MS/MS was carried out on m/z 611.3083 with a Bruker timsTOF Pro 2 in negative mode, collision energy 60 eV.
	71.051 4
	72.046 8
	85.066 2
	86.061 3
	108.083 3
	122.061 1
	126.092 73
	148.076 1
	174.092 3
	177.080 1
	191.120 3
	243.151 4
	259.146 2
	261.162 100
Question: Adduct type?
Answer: [2M-H]-
Question: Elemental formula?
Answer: C16H22N2O4
Question: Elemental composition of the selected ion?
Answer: C32H43N4O8-
Question: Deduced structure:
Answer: COc1ccccc1N1CCC(NC(=O)C(C)C(=O)O)CC1
